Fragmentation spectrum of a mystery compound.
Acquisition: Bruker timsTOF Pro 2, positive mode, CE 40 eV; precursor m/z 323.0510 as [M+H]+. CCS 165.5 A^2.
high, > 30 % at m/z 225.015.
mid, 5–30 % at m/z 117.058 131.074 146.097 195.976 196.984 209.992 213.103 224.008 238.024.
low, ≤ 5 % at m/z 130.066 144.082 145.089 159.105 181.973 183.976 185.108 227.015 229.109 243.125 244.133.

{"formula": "C13H15BrN4O", "smiles": "O=c1nc(CN2CCCCc3cc(Br)ccc32)[nH][nH]1", "name": "5-[(7-bromo-2,3,4,5-tetrahydro-1H-1-benzazepin-1-yl)methyl]-2,3-dihydro-1H-1,2,4-triazol-3-one"}
